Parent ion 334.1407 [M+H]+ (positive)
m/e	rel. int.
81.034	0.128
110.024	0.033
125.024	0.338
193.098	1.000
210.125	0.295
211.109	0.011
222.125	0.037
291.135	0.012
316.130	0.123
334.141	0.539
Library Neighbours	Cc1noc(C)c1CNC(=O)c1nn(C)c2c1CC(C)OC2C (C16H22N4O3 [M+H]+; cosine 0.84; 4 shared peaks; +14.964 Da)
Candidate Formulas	C9H16F5N7O (-0.7 ppm), C16H19N3O5 (+2.9 ppm), C9H24FN5O3S2 (+8.9 ppm), C21H19NO3 (-9.2 ppm); 52 CHNOPSFCl formulas within 10 ppm
Formula	C16H19N3O5
Smiles	Cc1nc(C(C)(C)C)[nH]c(=O)c1C(=O)NCc1ccc(C(=O)O)o1
Instrument	Bruker timsTOF Pro 2
Collision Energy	20 eV
Ccs	177.9
